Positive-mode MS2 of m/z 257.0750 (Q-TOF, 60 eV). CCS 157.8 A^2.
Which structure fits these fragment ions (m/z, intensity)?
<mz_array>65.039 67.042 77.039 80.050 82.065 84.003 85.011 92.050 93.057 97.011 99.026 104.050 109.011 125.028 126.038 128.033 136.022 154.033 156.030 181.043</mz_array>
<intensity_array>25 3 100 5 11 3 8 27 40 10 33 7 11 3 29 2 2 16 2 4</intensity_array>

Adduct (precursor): [M+H]+. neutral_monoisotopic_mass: 256.0670. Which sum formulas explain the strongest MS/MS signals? 181.043 C8H9N2OS+, 77.039 C6H5+, 65.039 C5H5+. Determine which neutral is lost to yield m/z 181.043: C6H4. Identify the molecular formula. C14H12N2OS. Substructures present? benzene ring; thiophene; pyrimidine. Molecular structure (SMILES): Cc1sc2ncnc(Oc3ccccc3)c2c1C.
